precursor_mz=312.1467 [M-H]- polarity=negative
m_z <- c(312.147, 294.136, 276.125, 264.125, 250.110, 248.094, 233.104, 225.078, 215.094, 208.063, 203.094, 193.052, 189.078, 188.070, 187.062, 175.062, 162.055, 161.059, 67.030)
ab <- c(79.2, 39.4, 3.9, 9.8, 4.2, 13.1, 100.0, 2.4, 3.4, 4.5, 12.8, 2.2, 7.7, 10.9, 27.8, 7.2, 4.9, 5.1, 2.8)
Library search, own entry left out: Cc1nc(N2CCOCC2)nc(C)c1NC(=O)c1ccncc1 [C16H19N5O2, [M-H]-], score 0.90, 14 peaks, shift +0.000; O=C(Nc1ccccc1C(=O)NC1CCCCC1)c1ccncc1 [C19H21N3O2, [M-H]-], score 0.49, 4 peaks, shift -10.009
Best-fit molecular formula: C16H19N5O2
Which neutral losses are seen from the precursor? H2O (water) to 294.136
Structure, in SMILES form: Cc1nn(C)c(C)c1C(=O)NCCn1cc(-c2ccoc2)cn1
MS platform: Orbitrap ID-X, MSn scans merged into one pseudo-MS2
Which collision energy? stepped or merged NCE 20/40/45/60
